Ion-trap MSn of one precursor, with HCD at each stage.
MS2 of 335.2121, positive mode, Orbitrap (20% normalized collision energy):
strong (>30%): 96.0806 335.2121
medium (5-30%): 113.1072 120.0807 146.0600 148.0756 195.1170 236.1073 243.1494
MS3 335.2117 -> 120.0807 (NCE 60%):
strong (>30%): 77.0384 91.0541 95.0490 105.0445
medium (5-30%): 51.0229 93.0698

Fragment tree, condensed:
C22H27N2O+ -(C14H17NO)-> C8H10N+
Precursor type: [M+H-H2O]+. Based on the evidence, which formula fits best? C22H28N2O2. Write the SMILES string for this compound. c1cc(C)ccc1C(O)(C(=O)NNC1CCCCC1)c1ccc(C)cc1.
